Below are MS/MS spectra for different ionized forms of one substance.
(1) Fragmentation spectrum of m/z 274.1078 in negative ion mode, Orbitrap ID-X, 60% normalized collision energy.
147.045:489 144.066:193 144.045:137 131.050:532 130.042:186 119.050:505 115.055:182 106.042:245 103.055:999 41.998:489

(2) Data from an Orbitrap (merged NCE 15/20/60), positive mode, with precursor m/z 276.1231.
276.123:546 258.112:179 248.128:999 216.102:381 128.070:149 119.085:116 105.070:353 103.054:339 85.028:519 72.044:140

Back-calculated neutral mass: 275.1151 from 274.1078 as [M-H]-; 275.1158 from 276.1231 as [M+H]+.
1. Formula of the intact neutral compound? C15H17NO4
2. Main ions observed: from the [M+H]+ precursor, 248.128 C14H18NO3+, 216.102 C13H14NO2+, 105.070 C8H9+, 103.054 C8H7+, 85.028 C4H5O2+
3. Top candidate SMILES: O=C(O)CC1CN(C(=O)C2Cc3ccccc32)CCO1
